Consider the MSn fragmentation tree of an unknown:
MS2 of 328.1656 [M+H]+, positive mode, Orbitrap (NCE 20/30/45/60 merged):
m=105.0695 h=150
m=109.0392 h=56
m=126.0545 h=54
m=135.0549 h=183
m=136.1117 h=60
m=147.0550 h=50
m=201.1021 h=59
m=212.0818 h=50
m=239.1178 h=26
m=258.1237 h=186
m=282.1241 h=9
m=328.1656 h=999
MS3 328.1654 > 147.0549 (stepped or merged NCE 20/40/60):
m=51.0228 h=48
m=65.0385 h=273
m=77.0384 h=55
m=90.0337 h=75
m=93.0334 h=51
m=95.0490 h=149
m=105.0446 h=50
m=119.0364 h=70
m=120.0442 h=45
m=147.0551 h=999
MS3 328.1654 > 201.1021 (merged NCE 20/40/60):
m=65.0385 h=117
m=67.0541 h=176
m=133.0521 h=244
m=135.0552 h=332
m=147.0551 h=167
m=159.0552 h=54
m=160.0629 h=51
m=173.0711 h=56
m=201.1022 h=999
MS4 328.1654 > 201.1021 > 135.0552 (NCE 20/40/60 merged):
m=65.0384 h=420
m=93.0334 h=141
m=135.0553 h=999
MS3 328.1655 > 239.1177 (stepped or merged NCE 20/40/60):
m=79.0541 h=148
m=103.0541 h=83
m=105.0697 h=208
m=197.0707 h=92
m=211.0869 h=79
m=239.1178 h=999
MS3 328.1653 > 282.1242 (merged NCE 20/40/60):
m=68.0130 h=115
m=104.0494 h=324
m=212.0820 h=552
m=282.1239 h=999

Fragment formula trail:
C18H22N3O3+ -(C10H15NO2)-> C8H7N2O+
C18H22N3O3+ -(C6H9NO2)-> C12H13N2O+ -(C5H6)-> C7H7N2O+
C18H22N3O3+ -(C3H7NO2)-> C15H15N2O+
C18H22N3O3+ -(C2H6O)-> C16H16N3O2+
Determine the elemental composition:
C18H21N3O3
What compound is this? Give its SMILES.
O1CC(=O)N(C)CC12CC1CCC(C2)N1c1nc2ccccc2o1
